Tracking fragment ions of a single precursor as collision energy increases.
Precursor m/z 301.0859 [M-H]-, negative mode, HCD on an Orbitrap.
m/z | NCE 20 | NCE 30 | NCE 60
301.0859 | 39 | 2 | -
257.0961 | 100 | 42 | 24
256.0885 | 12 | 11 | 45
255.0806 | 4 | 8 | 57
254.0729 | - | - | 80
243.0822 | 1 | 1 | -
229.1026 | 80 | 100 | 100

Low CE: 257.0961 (C19H13O-) most intense. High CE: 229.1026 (C18H13-) most intense.
- Which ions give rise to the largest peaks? 257.0961 C19H13O-, 256.0885 C19H12O-, 255.0806 C19H11O-, 254.0729 C19H10O-, 229.1026 C18H13-
- What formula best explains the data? C20H14O3
- Identify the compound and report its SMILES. O=C(O)c1ccccc1C(=O)c1ccc2c3c(cccc13)CC2
